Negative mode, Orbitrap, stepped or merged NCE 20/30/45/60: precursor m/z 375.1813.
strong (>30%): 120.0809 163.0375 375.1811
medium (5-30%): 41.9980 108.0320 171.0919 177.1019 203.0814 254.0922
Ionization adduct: [M-H]-
Mass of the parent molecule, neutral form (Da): 376.1899
Formula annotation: C22H24N4O2
Identify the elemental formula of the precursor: C22H23N4O2-
Which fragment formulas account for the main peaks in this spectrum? 254.0922 C14H12N3O2-; 203.0814 C11H11N2O2-; 163.0375 C7H5N3O2-; 120.0809 C8H10N-; 41.9980 CNO-
Suggested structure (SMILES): Cc1cccc(C)c1NC(=O)CNC(=O)c1cnn(Cc2ccccc2)c1C
